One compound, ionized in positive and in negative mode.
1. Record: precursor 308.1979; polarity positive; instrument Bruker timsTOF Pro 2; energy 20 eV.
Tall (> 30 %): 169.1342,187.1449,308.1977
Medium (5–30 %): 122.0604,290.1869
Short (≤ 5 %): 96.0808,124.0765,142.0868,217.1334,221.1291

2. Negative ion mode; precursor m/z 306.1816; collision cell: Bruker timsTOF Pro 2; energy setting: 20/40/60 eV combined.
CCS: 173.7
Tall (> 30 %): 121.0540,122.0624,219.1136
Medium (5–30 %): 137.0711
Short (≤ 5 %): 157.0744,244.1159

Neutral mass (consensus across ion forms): 307.1906 from 308.1979 as [M+H]+, 307.1889 from 306.1816 as [M-H]-
Formula: C16H25N3O3
Fragments: from the [M-H]- precursor, 219.1136 C12H15N2O2-, 137.0711 C7H9N2O-, 122.0624 C7H8NO-, 121.0540 C7H7NO-
Smiles: Cc1ccc(O)c(CN2CCCC(O)(CC(=O)N(C)C)C2)n1
